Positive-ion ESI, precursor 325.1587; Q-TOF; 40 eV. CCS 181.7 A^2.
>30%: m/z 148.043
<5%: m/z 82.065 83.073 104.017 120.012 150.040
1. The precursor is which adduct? [M+H]+
2. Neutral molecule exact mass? 324.1508
3. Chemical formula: C16H24N2O3S
4. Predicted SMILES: O=S1(=O)CCN(CC(=O)Nc2c(C)cccc2C(C)C)CC1
